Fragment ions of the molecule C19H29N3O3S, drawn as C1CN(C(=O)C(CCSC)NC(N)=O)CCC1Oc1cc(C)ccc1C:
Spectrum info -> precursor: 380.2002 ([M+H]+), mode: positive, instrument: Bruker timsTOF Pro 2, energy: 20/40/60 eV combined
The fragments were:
+++ (> 30 %)	84.0811 [C5H10N+] / 206.1544 [C13H20NO+] / 337.1949 [C18H29N2O2S+]
++ (5–30 %)	104.0530 [C4H10NS+] / 147.0591 [C5H11N2OS+] / 289.1906 [C17H25N2O2+] / 315.1700 [C18H23N2O3+] / 363.1743 [C19H27N2O3S+]
+ (≤ 5 %)	99.0553 [C4H7N2O+] / 158.0276 [C6H8NO2S+] / 175.0538 [C6H11N2O2S+] / 339.1925
Ion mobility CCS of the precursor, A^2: 198.9
